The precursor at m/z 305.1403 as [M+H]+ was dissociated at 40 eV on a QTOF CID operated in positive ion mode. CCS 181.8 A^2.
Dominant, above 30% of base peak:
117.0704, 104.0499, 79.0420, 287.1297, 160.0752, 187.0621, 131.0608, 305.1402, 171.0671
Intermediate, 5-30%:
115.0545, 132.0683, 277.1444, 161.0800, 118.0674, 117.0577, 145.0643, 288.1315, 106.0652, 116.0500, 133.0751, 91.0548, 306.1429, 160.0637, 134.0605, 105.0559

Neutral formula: C18H16N4O. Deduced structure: O=C(Nc1cc(-c2ccncc2)n[nH]1)C1(c2ccccc2)CC1.
